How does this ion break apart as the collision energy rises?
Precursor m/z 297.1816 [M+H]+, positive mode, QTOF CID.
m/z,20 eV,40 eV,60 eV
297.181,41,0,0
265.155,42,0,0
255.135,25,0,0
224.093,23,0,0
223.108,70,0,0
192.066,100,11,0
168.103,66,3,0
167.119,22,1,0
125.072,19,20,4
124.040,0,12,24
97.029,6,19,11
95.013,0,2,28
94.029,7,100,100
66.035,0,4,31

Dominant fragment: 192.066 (C10H10NO3+) at low energy, 94.029 (C5H4NO+) at high energy.
1. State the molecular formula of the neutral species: C15H24N2O4
2. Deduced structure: COC(=O)C1(CNC(=O)C2(C(=O)N(C)C(C)C)CC2)CC1
3. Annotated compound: methyl 1-[({1-[methyl(propan-2-yl)carbamoyl]cyclopropyl}formamido)methyl]cyclopropane-1-carboxylate
